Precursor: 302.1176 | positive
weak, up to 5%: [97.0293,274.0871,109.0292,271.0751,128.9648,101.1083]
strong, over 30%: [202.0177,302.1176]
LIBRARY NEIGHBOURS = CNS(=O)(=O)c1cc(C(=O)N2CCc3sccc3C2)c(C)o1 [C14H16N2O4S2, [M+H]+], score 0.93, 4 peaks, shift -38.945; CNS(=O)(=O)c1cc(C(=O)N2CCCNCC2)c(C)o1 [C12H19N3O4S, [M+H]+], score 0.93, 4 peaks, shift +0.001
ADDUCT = [M+H]+
NEUTRAL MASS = 301.1096
FORMULA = C12H19N3O4S
PRECURSOR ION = C12H20N3O4S+
GROUPS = amide, secondary amine, sulfonamide, pyrrolidine, furan
SMILES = o1c(S(=O)(=O)NC)cc(C(=O)N(C)C2CCNC2)c1C
NAME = N,2-dimethyl-5-(methylsulfamoyl)-N-(pyrrolidin-3-yl)furan-3-carboxamide
INSTRUMENT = Bruker timsTOF Pro 2
COLLISION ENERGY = 20/40/60 eV combined
CCS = 179.1
